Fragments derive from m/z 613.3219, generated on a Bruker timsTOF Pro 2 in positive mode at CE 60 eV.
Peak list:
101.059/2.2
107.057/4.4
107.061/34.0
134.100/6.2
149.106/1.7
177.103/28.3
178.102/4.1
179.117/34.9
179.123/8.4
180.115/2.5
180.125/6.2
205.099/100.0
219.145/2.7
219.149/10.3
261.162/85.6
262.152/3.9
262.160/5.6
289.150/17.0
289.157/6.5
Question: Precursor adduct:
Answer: [2M+H]+
Question: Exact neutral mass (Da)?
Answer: 306.1580
Question: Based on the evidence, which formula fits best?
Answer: C16H22N2O4
Question: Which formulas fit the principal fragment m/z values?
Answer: 219.149 C13H19N2O+; 205.099 C11H13N2O2+; 179.117 C10H15N2O+; 177.103 C10H13N2O+; 107.061 C6H7N2+
Question: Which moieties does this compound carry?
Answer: carboxylic acid, amide, benzene ring
Question: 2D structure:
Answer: c1(NC(=O)CC(C)(C)C(=O)O)ccc(NC(=O)C(C)C)cc1
